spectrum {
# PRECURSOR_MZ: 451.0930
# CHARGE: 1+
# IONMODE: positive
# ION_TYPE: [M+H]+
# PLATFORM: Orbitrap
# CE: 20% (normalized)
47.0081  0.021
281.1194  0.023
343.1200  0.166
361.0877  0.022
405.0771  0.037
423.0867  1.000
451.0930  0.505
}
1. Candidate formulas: C15H19FN4O9S (+0.1 ppm), C17H16FN6O6P (+0.9 ppm), C25H9F3N6 (+3.7 ppm), C21H16Cl2N8 (-3.9 ppm); 190 CHNOPSFCl formulas within 5 ppm
2. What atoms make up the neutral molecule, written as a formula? C17H16FN6O6P
3. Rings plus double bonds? 13
4. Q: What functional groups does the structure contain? phosphate; carbamate; benzene ring; pyridine; aryl fluoride
5. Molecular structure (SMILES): Cn1nnc(-c2ccc(-c3ccc(N4CC(COP(=O)(O)O)OC4=O)cc3F)cn2)n1
6. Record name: Tedizolid phosphate
